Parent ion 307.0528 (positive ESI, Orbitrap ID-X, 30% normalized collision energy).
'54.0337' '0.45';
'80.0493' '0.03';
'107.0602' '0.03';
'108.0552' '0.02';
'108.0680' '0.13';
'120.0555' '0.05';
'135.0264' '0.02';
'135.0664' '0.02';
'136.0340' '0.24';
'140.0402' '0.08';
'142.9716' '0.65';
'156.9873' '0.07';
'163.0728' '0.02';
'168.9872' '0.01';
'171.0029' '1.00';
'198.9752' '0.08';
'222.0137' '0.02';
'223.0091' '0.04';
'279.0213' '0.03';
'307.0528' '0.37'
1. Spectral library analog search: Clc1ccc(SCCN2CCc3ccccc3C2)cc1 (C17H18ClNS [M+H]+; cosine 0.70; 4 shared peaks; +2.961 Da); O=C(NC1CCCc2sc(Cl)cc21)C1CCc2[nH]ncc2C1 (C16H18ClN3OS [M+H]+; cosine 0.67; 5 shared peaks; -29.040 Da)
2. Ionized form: [M+H]+
3. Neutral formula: C12H11ClN6S
4. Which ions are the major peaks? 171.0029 C8H8ClS+, 156.9873 C7H6ClS+, 142.9716 C6H4ClS+, 136.0340 C8H8S+
5. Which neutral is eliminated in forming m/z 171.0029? C4H4N6
6. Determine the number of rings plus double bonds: 10
7. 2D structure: Clc1ccc(SCCNc2ccc3nnnn3n2)cc1
